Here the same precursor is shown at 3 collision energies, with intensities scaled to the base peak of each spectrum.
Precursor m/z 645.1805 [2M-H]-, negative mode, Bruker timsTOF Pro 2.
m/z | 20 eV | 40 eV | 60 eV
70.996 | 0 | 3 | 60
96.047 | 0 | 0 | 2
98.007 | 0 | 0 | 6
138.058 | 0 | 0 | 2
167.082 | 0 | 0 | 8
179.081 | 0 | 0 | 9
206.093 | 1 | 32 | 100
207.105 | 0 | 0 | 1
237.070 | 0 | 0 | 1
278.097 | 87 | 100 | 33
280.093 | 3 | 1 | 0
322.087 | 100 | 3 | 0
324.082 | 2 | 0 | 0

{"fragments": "278.097 C13H16N3O2S-", "formula": "C14H17N3O4S", "smiles": "C(=O)(O)c1sc(CNC(=O)C(C)c2c(C)noc2C)nc1C"}
